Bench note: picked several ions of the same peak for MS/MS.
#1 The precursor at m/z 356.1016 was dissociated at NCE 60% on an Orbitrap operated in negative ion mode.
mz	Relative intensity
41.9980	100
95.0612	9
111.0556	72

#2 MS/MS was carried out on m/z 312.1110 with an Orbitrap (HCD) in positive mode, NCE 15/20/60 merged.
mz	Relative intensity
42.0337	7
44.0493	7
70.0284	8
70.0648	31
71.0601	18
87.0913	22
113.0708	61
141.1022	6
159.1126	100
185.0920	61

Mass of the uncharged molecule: 311.1034 from 356.1016 as [M+HCOO]-, 311.1037 from 312.1110 as [M+H]+.
{"formula": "C14H18ClN3O3", "fragments": "from the [M+HCOO]- precursor, 95.0612 C5H7N2-, 41.9980 CNO-", "smiles": "CCOC(=O)N1CCN(C(=O)Nc2cccc(Cl)c2)CC1"}
